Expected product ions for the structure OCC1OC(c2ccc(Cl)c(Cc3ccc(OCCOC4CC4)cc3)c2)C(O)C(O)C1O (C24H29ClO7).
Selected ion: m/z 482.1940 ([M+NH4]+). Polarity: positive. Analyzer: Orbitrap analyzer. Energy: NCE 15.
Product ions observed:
69.033 43
101.060 17
103.039 25
107.049 33
133.065 65
143.070 55
151.075 100
167.026 70
191.026 38
207.058 22
251.048 16
275.084 20
287.084 21
329.095 31
369.127 16
371.106 25
